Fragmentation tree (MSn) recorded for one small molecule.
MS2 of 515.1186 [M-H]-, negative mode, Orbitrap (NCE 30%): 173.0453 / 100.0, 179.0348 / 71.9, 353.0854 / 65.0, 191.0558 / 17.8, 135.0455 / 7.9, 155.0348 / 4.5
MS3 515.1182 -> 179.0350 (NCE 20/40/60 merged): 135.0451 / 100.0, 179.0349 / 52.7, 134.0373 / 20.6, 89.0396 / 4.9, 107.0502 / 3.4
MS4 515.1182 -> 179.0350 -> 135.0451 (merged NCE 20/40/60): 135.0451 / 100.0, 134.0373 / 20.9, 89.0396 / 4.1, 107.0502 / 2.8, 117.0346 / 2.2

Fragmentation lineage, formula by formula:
C25H23O12- -(C16H16O8)-> C9H7O4- -(CO2)-> C8H7O2-
1. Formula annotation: C25H24O12
2. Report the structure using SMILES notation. O=C(C=Cc1ccc(O)c(O)c1)OC1CC(O)(C(=O)O)CC(O)C1OC(=O)C=Cc1ccc(O)c(O)c1
3. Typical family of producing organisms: Asteraceae
